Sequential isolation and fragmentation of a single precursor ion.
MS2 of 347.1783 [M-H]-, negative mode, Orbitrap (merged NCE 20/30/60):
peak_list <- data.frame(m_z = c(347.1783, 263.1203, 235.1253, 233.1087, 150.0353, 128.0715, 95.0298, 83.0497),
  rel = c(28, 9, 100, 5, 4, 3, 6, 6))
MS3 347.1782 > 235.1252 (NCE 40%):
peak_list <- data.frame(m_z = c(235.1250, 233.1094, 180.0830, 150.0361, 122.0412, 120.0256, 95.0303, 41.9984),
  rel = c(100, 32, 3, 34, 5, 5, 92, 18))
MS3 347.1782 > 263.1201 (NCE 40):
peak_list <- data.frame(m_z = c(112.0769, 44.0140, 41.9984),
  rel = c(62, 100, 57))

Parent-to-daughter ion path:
C19H24FN2O3- -(C6H8O2)-> C13H16FN2O-
C19H24FN2O3- -(C5H8O)-> C14H16FN2O2-
1. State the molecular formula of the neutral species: C19H25FN2O3
2. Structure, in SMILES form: C1CN(C(=O)C2(O)CCCC2)CCC1C(=O)NCc1ccc(F)cc1
